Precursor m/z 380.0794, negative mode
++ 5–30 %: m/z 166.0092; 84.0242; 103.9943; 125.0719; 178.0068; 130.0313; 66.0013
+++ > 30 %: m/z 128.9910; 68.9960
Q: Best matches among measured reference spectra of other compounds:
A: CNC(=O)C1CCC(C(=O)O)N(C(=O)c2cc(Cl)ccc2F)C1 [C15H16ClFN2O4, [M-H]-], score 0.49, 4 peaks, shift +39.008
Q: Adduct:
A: [M-H]-
Q: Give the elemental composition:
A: C15H16ClF4N3O2
Q: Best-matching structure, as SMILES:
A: O=C(CN1CCN(C(=O)c2cc(Cl)ccc2F)CC1)NCC(F)(F)F
Q: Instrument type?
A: Bruker timsTOF Pro 2
Q: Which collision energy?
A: 60 eV
Q: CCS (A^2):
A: 186.7
